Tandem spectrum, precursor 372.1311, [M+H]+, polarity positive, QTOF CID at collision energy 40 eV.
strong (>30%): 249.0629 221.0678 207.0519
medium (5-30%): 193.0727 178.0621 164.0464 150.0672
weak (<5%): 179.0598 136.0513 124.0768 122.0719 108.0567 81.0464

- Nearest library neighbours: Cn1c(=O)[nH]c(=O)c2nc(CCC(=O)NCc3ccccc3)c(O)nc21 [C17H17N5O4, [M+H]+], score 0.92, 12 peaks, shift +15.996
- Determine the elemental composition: C17H17N5O5
- Assign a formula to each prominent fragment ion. 249.0629 C10H9N4O4+; 221.0678 C9H9N4O3+; 207.0519 C8H7N4O3+
- Which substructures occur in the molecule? amide; methoxy; benzene ring; pyrimidine
- Elucidated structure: COc1ccccc1NC(=O)CCc1nc2c(=O)[nH]c(=O)n(C)c2nc1O
